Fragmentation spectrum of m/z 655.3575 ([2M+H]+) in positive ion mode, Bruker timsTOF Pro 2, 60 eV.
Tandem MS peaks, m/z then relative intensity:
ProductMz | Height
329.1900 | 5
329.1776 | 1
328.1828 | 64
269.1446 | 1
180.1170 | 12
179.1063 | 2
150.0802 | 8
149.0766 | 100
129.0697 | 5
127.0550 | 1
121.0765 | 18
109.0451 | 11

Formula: C19H22FN3O
Fragments: 180.1170 C11H15FN+, 149.0766 C10H10F+, 129.0697 C10H9+, 121.0765 C7H9N2+, 109.0451 C7H6F+
Groups: amide, benzene ring, pyrazole, aryl fluoride
Smiles: CN(C(=O)C1CCCc2[nH]ncc21)C(c1ccc(F)cc1)C1CC1
